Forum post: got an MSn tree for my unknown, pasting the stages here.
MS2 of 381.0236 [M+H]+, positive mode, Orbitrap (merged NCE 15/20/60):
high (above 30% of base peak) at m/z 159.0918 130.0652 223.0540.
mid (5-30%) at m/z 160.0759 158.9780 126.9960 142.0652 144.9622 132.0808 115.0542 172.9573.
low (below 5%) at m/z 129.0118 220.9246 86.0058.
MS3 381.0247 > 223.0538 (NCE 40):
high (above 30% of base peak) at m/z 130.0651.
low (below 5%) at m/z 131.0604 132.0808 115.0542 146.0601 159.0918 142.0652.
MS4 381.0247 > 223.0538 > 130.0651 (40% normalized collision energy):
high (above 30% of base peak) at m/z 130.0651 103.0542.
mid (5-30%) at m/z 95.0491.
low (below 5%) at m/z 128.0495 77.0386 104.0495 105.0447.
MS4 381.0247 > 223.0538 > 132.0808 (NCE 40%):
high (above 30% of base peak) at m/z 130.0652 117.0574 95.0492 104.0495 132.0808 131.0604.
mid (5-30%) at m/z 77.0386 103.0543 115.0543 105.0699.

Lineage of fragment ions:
C15H14ClN4O2S2+ -(C5H3ClN2S)-> C10H11N2O2S+ -(CH3NO2S)-> C9H8N+
C15H14ClN4O2S2+ -(C5H3ClN2S)-> C10H11N2O2S+ -(CHNO2S)-> C9H10N+
FORMULA	C15H13ClN4O2S2
SMILES	NCCc1cn(S(=O)(=O)c2c(Cl)nc3sccn23)c2ccccc12
